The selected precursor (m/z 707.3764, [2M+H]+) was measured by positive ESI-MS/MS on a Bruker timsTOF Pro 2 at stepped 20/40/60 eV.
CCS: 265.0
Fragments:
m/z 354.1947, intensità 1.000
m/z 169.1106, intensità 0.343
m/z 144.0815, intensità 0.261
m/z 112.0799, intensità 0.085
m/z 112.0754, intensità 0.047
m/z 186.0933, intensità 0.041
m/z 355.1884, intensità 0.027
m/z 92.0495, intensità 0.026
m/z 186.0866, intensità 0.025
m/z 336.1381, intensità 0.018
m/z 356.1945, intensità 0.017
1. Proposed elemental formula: C19H23N5O2
2. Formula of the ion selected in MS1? C38H47N10O4+
3. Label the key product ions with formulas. 144.0815 C10H10N+; 112.0754 C6H10NO+
4. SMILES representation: COC1CN(C(=O)CCc2cn(C)c3ccccc23)CC1c1c[nH]nn1
